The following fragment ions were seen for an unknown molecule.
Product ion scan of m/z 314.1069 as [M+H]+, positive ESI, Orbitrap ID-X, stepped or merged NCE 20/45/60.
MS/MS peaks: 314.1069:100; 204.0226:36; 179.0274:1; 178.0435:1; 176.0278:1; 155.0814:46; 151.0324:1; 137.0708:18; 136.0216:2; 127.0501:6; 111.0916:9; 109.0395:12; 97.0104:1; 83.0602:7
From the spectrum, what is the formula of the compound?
C15H15N5OS
What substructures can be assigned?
amide; pyridine; pyrazole; thiazole
Which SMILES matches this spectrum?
CCn1nc(C(=O)Nc2nc(-c3cccnc3)cs2)cc1C
